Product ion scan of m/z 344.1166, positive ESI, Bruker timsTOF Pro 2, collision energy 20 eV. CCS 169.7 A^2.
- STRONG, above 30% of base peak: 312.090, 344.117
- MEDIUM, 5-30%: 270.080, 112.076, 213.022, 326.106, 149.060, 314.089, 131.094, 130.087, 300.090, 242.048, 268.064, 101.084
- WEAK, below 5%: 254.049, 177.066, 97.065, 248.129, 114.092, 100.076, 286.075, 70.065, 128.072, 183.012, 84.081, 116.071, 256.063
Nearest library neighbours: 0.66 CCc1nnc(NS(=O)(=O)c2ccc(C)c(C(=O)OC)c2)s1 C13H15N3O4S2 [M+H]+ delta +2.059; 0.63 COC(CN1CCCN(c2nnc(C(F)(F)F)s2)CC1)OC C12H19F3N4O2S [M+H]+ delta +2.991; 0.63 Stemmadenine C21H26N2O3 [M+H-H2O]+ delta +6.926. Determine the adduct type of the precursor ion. [M+H]+. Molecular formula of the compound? C15H21NO6S. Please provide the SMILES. COC(=O)c1ccc(C)c(S(=O)(=O)N2CC(CO)OCC2C)c1.
